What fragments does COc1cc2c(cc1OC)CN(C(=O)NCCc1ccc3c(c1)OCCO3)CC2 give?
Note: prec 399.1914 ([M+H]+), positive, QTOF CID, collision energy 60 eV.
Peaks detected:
- large: 190.0508	189.0793	174.0552	165.0917	150.0684	134.0705	105.0703	91.0543
- medium: 205.0740	204.0663	176.0714	163.0762	162.0559	159.0687	147.0679	146.0605	135.0443	133.0657	121.0651	119.0497
CCS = 195.4
